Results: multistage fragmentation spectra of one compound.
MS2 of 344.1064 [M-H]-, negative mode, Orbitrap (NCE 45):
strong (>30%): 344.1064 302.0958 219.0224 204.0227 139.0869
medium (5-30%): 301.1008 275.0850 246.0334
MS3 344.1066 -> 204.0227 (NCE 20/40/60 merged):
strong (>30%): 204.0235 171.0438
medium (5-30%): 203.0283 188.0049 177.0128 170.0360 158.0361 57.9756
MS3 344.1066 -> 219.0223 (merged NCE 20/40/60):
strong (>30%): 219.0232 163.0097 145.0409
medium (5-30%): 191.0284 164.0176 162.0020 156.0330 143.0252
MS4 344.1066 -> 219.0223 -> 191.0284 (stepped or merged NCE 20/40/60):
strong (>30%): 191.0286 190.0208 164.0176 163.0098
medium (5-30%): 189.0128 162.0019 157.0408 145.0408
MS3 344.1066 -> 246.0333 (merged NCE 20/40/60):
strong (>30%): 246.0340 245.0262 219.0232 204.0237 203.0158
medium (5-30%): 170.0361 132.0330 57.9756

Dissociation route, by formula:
C17H18N3O3S- -(C8H12O2)-> C9H6N3OS-
C17H18N3O3S- -(C7H11NO)-> C10H7N2O2S- -(CO)-> C9H7N2OS-
C17H18N3O3S- -(C6H10O)-> C11H8N3O2S-
{"formula": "C17H19N3O3S", "smiles": "CCC(CC)C(=O)Nc1nc(-c2ccc3c(c2)NC(=O)CO3)cs1"}
